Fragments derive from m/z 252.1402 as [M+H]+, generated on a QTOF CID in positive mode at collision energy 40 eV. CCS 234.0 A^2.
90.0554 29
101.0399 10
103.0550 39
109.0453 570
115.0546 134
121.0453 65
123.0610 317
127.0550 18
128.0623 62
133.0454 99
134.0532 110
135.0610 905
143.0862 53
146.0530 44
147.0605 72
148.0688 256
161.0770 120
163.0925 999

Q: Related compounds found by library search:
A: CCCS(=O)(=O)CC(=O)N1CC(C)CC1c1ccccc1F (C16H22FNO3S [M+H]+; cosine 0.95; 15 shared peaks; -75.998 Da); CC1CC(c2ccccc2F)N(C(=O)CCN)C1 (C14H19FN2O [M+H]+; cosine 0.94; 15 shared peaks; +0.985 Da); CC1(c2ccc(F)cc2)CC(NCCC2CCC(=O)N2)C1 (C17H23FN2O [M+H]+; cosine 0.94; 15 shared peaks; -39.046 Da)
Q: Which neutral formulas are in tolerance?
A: C11H19F2NO3 (-1.5 ppm), C14H18FNO2 (+3.1 ppm), C9H19ClFN5 (+6.5 ppm), C17H17NO (+7.6 ppm); 7 CHNOPSFCl formulas within 10 ppm
Q: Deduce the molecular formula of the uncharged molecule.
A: C14H18FNO2
Q: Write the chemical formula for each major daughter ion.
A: 163.0925 C11H12F+; 148.0688 C10H9F+; 135.0610 C9H8F+; 123.0610 C8H8F+; 109.0453 C7H6F+
Q: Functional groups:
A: amide; methoxy; benzene ring; aryl fluoride
Q: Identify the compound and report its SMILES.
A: COCC(=O)NC1c2cccc(F)c2CCC1C
Q: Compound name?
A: N-(5-fluoro-2-methyl-1,2,3,4-tetrahydronaphthalen-1-yl)-2-methoxyacetamide
